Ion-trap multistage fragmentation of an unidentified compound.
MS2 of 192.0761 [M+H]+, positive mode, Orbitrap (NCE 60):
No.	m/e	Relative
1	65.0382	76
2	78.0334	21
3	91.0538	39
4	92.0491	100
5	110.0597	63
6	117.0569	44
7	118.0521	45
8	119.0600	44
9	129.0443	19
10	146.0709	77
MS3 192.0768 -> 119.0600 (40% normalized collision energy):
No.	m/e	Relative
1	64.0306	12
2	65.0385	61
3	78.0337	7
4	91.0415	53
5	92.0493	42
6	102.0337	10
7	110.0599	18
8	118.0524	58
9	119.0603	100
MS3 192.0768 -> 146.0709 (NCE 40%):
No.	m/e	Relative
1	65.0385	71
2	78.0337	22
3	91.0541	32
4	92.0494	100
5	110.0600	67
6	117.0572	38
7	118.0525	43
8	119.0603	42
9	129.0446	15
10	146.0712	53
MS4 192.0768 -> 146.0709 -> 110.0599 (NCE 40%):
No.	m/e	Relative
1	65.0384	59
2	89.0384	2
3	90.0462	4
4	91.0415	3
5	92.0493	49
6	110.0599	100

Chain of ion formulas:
C9H10N3O2+ -(CH2O2)-> C8H8N3+
formula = C9H9N3O2
smiles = Cc1nn(CC(=O)O)c2ncccc12
